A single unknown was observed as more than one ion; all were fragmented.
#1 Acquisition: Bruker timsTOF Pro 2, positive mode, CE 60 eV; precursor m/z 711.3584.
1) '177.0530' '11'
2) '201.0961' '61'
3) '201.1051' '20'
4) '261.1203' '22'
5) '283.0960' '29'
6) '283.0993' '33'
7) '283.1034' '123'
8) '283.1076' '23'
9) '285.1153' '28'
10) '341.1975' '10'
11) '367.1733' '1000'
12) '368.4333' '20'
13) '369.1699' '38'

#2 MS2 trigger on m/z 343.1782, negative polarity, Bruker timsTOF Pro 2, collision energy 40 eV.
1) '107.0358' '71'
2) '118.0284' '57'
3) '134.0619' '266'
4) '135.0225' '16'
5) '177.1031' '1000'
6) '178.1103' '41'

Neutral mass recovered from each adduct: 344.1846 from 711.3584 as [2M+Na]+, 344.1855 from 343.1782 as [M-H]-.
- From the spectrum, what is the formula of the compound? C18H24N4O3
- Which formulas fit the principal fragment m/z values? from the [M-H]- precursor, 177.1031 C10H13N2O-; 134.0619 C8H8NO-; 118.0284 C7H4NO-
- Report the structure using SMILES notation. CC(C)c1noc(CCC(=O)N2CCN(c3ccccc3O)CC2)n1
